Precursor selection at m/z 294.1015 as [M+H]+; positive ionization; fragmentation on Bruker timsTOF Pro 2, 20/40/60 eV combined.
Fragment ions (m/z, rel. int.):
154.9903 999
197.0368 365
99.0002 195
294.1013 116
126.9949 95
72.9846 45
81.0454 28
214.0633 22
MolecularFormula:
C14H16ClN3O2
Please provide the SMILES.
c1c(OC(C)C)ccc(C(=O)NCc2ncc[nH]2)c1Cl
